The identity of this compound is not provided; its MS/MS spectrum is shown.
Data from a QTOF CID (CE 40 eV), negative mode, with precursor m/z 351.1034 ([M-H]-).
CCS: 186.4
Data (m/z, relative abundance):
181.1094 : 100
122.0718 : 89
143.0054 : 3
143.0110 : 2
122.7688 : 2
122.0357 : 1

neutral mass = 352.1102
precursor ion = C16H17ClFN4O2-
fragments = 181.1094 C8H13N4O-, 122.0718 C6H8N3-
formula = C16H18ClFN4O2
rdbe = 9
groups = amide; benzene ring; aryl fluoride; aryl chloride
smiles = Cc1n[nH]c(C2CCC(CNC(=O)Cc3ccc(F)cc3Cl)O2)n1
name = 2-(2-chloro-4-fluorophenyl)-N-{[(2R,5S)-5-(3-methyl-1H-1,2,4-triazol-5-yl)oxolan-2-yl]methyl}acetamide
